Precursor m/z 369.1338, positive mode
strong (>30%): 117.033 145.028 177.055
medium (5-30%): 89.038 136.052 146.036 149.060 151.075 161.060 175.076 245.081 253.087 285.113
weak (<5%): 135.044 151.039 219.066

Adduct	[M+H]+
Formula	C21H20O6
Diagnostic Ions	177.055 = feruloyl acylium
Class	Diarylheptanoids / Linear diarylheptanoids
Groups	ketone; phenol; methoxy; benzene ring
Smiles	c1(O)ccc(C=CC(=O)CC(=O)C=Cc2ccc(O)c(OC)c2)cc1OC
Name	curcumin
Reported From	Curcuma longa, Curcuma xanthorrhiza, Zingiber zerumbet and others
Instrument	Orbitrap ID-X
Collision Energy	NCE 15/20/30/60 merged
